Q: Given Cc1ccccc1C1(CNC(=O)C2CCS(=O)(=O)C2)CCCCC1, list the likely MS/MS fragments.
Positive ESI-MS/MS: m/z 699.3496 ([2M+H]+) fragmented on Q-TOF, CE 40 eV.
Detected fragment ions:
350.1784 (100)(C19H28NO3S+) 258.1153 (81)(C12H20NO3S+) 95.0859 (17)(C7H11+) 187.1508 (14) 164.0383 (13)(C5H10NO3S+) 105.0687 (10)(C8H9+)
105.0732 (4) 164.0345 (4)
